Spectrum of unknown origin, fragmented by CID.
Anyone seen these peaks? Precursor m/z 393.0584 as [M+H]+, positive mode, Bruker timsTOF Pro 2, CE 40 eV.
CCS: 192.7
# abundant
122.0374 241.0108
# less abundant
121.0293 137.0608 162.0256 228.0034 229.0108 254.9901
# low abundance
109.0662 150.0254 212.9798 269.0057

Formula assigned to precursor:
C17H17N2O5S2+
Interpret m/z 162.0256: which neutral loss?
C9H11O5S
Assigned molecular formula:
C17H16N2O5S2
Predicted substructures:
amide, methoxy, benzene ring, thiazole
Structure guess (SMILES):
COc1ccccc1OCC(=O)Nc1nc2ccc(S(C)(=O)=O)cc2s1
Proposed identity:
N-(6-methanesulfonyl-1,3-benzothiazol-2-yl)-2-(2-methoxyphenoxy)acetamide
